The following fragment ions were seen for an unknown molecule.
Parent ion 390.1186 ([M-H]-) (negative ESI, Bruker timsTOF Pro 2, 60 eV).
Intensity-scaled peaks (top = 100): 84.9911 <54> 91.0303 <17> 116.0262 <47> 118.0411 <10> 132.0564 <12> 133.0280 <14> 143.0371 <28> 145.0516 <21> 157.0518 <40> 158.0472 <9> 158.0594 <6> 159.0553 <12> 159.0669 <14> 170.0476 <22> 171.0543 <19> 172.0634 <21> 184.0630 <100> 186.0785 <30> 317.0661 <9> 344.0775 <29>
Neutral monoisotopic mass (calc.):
391.1256
Any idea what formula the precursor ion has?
C18H15F3N5O2-
Exercise: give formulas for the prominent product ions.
344.0775 C16H9F3N5O-, 186.0785 C9H8N5-, 184.0630 C9H6N5-, 172.0634 C8H6N5-, 170.0476 C8H4N5-, 157.0518 C8H5N4-, 145.0516 C7H5N4-, 84.9911 CF3O-
Formula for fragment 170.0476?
C8H4N5-
From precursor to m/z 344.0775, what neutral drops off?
C2H6O
Which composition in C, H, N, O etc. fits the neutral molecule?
C18H16F3N5O2
Rings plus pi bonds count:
12
Identify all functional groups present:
aniline nitrogen; benzene ring; pyridine; morpholine; pyrimidine; trifluoromethyl
Structure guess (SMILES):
Nc1ccc2c(N3CCOC(c4cccc(OC(F)(F)F)c4)C3)ncnc2n1
Compound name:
4-{2-[3-(trifluoromethoxy)phenyl]morpholin-4-yl}pyrido[2,3-d]pyrimidin-7-amine
